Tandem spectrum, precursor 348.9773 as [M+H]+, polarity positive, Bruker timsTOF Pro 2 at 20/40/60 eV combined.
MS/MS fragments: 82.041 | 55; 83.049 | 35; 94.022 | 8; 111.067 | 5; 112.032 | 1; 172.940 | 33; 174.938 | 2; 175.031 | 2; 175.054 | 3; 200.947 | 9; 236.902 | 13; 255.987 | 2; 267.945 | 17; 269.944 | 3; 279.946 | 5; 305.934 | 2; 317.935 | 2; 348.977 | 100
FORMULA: C10H10BrFN4O2S
SMILES: CN(Cc1nnc[nH]1)S(=O)(=O)c1cc(F)ccc1Br
